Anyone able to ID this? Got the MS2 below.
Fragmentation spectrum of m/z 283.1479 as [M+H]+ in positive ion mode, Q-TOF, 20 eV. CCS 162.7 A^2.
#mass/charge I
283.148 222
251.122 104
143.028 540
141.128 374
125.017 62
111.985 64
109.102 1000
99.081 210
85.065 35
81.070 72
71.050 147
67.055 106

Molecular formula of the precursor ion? C14H23N2O2S+. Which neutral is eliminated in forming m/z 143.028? C9H16O. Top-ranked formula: C14H22N2O2S. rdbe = 5. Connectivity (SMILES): C1(OC)CC(N(C)C(=O)c2cscn2)C1(CC)CC.
